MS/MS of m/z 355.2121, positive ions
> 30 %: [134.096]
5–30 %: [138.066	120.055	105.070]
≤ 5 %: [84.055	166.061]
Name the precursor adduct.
[M+H]+
Which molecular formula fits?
C20H26N4O2
Assign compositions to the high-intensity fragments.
138.066 C6H8N3O+, 134.096 C9H12N+, 120.055 C6H6N3+
Which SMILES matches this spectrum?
Cc1cccc(N2CC(C(=O)Nc3ccnn3C(C)(C)C)CC2=O)c1C
Instrument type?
Orbitrap ID-X
Energy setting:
60% (normalized)
